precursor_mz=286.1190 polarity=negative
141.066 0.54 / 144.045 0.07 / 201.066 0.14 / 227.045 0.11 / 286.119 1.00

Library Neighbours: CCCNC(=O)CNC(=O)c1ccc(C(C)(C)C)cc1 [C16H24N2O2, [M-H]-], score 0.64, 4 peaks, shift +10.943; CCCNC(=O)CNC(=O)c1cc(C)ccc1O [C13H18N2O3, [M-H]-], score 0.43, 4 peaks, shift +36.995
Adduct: [M-H]-
Formula: C15H17N3O3
Fragments: 227.045 C12H7N2O3-, 201.066 C11H9N2O2-, 144.045 C9H6NO-, 141.066 C6H9N2O2-
Smiles: CC(C)NC(=O)CNC(=O)c1ccnc(-c2ccco2)c1
Instrument: Orbitrap ID-X
Collision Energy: NCE 20
